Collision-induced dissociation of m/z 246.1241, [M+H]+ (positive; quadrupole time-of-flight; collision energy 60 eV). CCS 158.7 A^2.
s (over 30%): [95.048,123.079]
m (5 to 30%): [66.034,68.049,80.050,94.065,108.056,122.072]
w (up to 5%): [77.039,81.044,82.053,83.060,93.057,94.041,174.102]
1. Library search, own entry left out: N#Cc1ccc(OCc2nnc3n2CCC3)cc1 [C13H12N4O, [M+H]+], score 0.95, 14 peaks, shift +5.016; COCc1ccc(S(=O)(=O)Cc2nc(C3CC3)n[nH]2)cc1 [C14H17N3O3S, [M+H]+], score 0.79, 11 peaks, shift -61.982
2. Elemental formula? C13H15N3O2
3. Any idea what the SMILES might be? C1CCn2c1nnc2COc1ccc(OC)cc1
